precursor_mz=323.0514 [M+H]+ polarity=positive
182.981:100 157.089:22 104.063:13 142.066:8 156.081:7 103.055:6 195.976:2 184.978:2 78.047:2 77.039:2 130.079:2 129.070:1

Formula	C13H15BrN4O
Groups	amide, benzene ring, aryl bromide
Smiles	c1(Br)c(C)cccc1Cn1cc(CNC(C)=O)nn1
Instrument	Bruker timsTOF Pro 2
Collision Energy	40 eV
